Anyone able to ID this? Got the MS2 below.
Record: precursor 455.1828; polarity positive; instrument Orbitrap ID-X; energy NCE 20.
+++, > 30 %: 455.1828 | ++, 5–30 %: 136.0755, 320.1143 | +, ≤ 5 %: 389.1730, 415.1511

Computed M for [M+H]+: 455.1828 - 1.0073 = 454.1755
With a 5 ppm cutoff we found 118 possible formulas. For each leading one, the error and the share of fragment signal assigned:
C25H22N6O3 +0.4 ppm, 100%
C21H27FN2O8 +0.8 ppm, 100%
C18H32Cl2N4O5 +1.2 ppm, 100%
C25H30N2O2S2 +1.4 ppm, 100%
Rather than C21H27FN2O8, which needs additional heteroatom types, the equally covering C25H22N6O3 is selected (+0.4 ppm, RDBE 18).
Assigned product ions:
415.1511 C22H19N6O3+, loss of C3H4
320.1143 C17H14N5O2+, loss of C8H9NO
136.0755 C8H10NO+, loss of C17H13N5O2
Fragment-to-structure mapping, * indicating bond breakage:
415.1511 *C(=O)N1CCC(n2c(=O)n(-c3ccc(Oc4ccccc4)cc3)c3c(N)ncnc32)C1
320.1143 *n1c(=O)n(-c2ccc(Oc3ccccc3)cc2)c2c(N)ncnc21
136.0755 *C1CCN(C(=O)C#CC)C1
This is Tirabrutinib (C25H22N6O3): CC#CC(=O)N1CCC(n2c(=O)n(-c3ccc(Oc4ccccc4)cc3)c3c(N)ncnc32)C1
Stereochemistry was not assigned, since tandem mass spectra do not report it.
